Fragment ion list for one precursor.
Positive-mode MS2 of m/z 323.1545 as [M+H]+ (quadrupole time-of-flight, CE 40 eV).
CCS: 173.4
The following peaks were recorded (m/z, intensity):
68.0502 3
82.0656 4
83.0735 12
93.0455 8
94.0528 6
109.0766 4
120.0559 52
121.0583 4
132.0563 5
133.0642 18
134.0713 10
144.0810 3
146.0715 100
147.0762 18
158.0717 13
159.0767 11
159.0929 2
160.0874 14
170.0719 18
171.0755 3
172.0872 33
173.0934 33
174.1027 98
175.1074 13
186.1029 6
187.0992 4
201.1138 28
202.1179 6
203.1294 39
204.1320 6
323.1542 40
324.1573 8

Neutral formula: C15H22N4O2S
Best-matching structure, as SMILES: CCCCS(=O)(=O)N1CCCC(c2nnc3ccccn23)C1
